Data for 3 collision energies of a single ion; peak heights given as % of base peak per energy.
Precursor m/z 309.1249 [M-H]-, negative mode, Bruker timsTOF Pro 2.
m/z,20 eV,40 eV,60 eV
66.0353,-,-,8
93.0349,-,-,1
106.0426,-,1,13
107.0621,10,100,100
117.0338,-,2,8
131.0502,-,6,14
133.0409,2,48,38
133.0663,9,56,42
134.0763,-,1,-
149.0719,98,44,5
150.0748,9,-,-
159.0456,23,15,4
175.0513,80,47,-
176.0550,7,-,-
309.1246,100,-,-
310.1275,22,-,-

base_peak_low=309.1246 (C18H17N2O3-); base_peak_high=107.0621 (C6H7N2-)
Formula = C18H18N2O3
Smiles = CC(=O)Nc1cccc(NC(=O)C2CCOc3ccccc32)c1
